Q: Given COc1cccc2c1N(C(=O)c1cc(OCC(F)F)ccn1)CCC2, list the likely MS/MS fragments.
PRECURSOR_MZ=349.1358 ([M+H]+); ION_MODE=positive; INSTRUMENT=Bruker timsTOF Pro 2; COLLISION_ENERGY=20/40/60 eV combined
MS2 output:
High: 349.136 [C18H19F2N2O3+] / 158.042 [C7H6F2NO+]
Mid: 186.037 [C8H6F2NO2+] / 163.100 / 162.092 / 148.076 / 131.050 / 96.025
Low: 334.112 [C17H16F2N2O3+] / 289.116 [C16H15F2N2O+] / 176.052 / 138.036 / 130.066 [C9H8N+] / 103.055 [C8H7+] / 93.021 [C5H3NO+] / 76.018 [C5H2N+]
